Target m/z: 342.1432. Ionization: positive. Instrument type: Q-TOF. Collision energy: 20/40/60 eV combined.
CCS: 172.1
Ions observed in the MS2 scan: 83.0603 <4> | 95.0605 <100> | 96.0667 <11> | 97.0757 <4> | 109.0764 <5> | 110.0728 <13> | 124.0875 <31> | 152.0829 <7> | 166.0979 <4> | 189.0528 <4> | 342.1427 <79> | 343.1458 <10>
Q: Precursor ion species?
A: [M+H]+
Q: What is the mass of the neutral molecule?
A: 341.1351
Q: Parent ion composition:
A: C16H19F3N3O2+
Q: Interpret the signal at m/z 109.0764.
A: C6H9N2+
Q: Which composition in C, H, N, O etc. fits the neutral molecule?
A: C16H18F3N3O2
Q: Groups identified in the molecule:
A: amide, benzene ring, pyrazole, trifluoromethyl
Q: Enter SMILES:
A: CC(Oc1ccccc1C(F)(F)F)C(=O)N(C)Cc1cnn(C)c1
